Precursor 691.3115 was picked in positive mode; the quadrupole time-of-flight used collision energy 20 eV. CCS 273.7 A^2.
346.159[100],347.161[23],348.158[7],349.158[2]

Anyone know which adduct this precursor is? [2M+H]+
Give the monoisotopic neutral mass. 345.1511
Write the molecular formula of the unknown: C18H23N3O2S
Any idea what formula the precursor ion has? C36H47N6O4S2+
